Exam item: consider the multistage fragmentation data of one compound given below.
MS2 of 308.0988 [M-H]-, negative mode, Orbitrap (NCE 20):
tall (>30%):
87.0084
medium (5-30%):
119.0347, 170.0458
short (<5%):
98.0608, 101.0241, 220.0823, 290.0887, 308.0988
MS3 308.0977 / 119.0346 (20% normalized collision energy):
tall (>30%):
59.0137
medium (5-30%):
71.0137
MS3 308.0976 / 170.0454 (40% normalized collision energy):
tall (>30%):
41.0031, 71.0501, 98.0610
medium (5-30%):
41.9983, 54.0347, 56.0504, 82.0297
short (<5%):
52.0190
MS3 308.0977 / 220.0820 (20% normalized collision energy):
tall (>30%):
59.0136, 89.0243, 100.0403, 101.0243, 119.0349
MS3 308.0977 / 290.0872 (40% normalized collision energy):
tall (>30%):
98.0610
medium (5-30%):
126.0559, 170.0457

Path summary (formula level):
C11H18NO9-, minus C7H11NO5 gives C4H7O4-
C11H18NO9-, minus C4H10O5 gives C7H8NO4-
C11H18NO9-, minus C3H4O3 gives C8H14NO6-
C11H18NO9-, minus H2O gives C11H16NO8-
formula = C11H19NO9
np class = Carbohydrates / Aminosugars and aminoglycosides
smiles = CC(=O)NC1C(O)CC(O)(C(=O)O)OC1C(O)C(O)CO
name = N-acetylneuraminic acid
